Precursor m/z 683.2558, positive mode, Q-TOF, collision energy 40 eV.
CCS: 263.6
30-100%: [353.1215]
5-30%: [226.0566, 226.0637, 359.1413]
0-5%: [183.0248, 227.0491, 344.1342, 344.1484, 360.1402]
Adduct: [2M+Na]+
Neutral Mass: 330.1328
Formula: C16H18N4O4
Smiles: Cc1cccc(-n2cc(C(=O)N3CCOCC3CC(=O)O)nn2)c1
